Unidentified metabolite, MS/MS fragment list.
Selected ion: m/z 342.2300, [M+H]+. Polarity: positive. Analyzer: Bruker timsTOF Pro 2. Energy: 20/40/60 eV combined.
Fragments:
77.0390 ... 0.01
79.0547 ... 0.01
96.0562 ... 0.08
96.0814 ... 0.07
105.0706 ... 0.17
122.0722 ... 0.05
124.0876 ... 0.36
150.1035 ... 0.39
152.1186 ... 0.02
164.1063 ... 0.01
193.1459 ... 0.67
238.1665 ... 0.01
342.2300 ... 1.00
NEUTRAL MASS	341.2216
PRECURSOR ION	C19H28N5O+
FRAGMENTS	193.1459 C10H17N4+; 150.1035 C8H12N3+; 124.0876 C6H10N3+; 105.0706 C8H9+; 96.0562 C4H6N3+
FORMULA	C19H27N5O
RDBE	9
GROUPS	amide, tertiary amine, benzene ring, piperidine
SMILES	CCn1cnnc1C1CCCN(CC(=O)NCc2ccc(C)cc2)C1
